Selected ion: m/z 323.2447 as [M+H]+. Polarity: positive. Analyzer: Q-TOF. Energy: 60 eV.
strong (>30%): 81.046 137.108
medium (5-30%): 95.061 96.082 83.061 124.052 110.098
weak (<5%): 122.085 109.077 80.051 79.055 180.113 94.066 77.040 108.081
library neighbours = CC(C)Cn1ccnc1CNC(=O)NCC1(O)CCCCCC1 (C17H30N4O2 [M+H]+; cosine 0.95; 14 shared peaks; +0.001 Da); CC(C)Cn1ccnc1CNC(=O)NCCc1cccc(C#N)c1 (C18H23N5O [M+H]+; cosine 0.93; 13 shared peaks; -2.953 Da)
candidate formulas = C17H30N4O2 (+1.7 ppm), C14H31FN4O3 (-1.8 ppm), C15H35N2O3P (-3.4 ppm), C16H35ClN2O2 (-4.0 ppm), C16H34O6 (+5.8 ppm); 11 CHNOPSFCl formulas within 10 ppm
formula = C17H30N4O2
fragments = 137.108 C8H13N2+; 96.082 C6H10N+; 95.061 C5H7N2+; 83.061 C4H7N2+; 81.046 C4H5N2+
smiles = CC(C)Cn1ccnc1CNC(=O)NC1CC(C)(C)OC1(C)C
name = 3-{[1-(2-methylpropyl)-1H-imidazol-2-yl]methyl}-1-(2,2,5,5-tetramethyloxolan-3-yl)urea
